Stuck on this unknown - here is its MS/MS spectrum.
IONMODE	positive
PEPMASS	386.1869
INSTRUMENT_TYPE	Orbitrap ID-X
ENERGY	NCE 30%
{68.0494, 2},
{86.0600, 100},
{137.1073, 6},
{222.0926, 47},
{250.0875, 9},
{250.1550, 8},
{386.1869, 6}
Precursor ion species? [M+H]+. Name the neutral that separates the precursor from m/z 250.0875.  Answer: C8H12N2. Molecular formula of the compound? C21H24FN3O3. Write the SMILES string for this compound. CCc1cnccc1CNC(=O)C1CC(O)CN1C(=O)Cc1ccccc1F.
